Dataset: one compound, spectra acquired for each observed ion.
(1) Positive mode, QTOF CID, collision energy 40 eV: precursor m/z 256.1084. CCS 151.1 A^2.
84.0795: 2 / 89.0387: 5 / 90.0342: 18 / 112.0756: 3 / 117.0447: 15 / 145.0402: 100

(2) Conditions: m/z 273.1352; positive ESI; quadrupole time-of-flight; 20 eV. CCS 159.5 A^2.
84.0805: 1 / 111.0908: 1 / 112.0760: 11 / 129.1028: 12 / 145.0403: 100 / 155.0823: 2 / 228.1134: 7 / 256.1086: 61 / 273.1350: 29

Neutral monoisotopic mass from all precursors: 272.1277 from 256.1084 as [M+H-NH3]+; 272.1279 from 273.1352 as [M+H]+.
FORMULA	C14H16N4O2
FRAGMENTS	from the [M+H]+ precursor, 256.1086 C14H14N3O2+; 228.1134 C13H14N3O+; 145.0403 C8H5N2O+; 129.1028 C6H13N2O+; 112.0760 C6H10NO+
SMILES	NC(=O)C1CCCN(C(=O)c2n[nH]c3ccccc23)C1
NAME	1-(1H-indazole-3-carbonyl)piperidine-3-carboxamide
